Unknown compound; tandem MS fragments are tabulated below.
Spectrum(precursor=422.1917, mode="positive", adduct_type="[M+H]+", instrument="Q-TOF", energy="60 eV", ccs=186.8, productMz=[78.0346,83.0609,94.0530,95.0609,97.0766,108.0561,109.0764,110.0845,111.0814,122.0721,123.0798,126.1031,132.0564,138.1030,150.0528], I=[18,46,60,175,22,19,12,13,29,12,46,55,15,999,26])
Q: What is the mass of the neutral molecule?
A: 421.1838
Q: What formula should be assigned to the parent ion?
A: C19H23F3N7O+
Q: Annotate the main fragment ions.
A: 138.1030 C7H12N3+, 126.1031 C6H12N3+, 83.0609 C4H7N2+
Q: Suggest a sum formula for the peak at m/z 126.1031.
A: C6H12N3+
Q: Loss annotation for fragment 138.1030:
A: C12H11F3N4O
Q: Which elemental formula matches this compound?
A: C19H22F3N7O
Q: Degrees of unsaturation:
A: 11
Q: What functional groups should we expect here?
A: tertiary amine; aniline nitrogen; pyridine; pyrrolidine; imidazole; trifluoromethyl
Q: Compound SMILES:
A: CN(C)c1ncc(CN2CCC(c3nc(-c4ccccn4)no3)(C(F)(F)F)C2)n1C
